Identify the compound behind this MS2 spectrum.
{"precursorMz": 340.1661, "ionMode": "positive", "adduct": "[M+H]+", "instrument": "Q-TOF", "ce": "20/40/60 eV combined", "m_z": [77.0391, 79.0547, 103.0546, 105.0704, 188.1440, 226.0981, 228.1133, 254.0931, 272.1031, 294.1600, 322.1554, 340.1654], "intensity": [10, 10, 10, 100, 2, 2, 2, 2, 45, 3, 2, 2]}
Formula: C19H21N3O3
Smiles: O=C(O)c1cnc(C(=O)N(CCc2ccccc2)C2CCCC2)cn1
